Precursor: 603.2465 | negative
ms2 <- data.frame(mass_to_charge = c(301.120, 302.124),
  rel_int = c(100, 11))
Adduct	[2M-H]-
Neutral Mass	302.1267
Formula	C16H18N2O4
Instrument	Bruker timsTOF Pro 2
Collision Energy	20 eV
Ccs	232.6
